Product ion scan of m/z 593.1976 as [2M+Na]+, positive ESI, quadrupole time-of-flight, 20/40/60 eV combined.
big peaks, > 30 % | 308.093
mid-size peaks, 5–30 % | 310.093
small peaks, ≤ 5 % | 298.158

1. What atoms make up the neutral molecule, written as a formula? C13H19NO4S
